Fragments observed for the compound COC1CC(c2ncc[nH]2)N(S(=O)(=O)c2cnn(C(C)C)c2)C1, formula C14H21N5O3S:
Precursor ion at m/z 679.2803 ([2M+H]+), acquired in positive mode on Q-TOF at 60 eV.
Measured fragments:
|Peak m/z|rel. int.|annotation|
|-----|-----|-----|
|81.0448|87|C4H5N2+|
|95.0614|459|C5H7N2+|
|107.0595|72|C6H7N2+|
|119.0630|62||
|123.0921|113|C7H11N2+|
|150.1041|54|C8H12N3+|
|157.0441|265|C6H9N2OS+|
|182.1292|59||
|298.0951|74||
|340.1438|1000|C14H22N5O3S+|
CCS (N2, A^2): 237.3
